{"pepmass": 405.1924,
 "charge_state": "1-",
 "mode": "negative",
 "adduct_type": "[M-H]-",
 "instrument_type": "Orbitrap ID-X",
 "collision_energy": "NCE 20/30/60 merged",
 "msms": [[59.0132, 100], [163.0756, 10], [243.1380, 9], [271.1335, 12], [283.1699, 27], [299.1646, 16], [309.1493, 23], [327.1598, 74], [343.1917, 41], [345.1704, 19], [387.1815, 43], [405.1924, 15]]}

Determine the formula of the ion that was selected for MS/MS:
C22H29O7-
Main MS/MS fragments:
387.1815 C22H27O6-, 327.1598 C20H23O4-, 59.0132 C2H3O2-
m/z 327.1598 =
C20H23O4-
In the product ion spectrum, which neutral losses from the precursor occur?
H2O (water) to 387.1815
Characteristic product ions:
59.0132 = acetate or sugar cross-ring ion
Which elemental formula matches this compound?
C22H30O7
Substructure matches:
ester; ketone; alcohol
Report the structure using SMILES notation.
C=C1C(=O)C23C(O)C1CCC2C12COC3(O)C(O)C1C(C)(C)CCC2OC(C)=O
Best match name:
Lasiokaurin
Taxa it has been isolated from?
Isodon longitubus, Isodon rugosus, among others
